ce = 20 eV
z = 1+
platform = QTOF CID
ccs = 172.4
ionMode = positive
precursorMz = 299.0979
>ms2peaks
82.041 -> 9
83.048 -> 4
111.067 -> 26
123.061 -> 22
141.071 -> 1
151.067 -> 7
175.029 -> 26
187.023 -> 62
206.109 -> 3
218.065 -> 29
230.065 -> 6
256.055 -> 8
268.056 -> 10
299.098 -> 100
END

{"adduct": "[M+H]+", "formula": "C12H15FN4O2S", "smiles": "Cc1cc(S(=O)(=O)N(C)Cc2nnc[nH]2)cc(C)c1F"}
